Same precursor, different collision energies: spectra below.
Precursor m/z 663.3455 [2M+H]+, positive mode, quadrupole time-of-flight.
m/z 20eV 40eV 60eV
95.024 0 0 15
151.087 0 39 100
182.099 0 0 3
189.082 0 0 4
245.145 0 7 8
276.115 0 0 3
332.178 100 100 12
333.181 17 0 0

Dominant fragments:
95.024 C4H3N2O+
What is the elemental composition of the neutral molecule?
C18H22FN3O2
In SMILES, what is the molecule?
C1C(c2cccc(F)c2)OCCN1C(=O)c1cnn(CC(C)C)c1
Which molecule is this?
2-(3-fluorophenyl)-4-[1-(2-methylpropyl)-1H-pyrazole-4-carbonyl]morpholine
